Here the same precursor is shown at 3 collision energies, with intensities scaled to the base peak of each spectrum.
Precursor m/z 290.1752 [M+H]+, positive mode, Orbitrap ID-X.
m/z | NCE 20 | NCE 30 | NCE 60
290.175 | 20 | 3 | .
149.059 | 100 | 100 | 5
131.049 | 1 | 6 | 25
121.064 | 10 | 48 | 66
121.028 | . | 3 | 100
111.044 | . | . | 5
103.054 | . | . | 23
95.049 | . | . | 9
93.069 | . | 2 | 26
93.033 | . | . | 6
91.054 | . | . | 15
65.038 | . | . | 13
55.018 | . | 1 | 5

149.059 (C9H9O2+) dominates at low energy and 121.028 (C7H5O2+) at high energy.
formula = C17H23NO3
smiles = CCOc1ccccc1C(=O)N1CCOC2CCCCC21
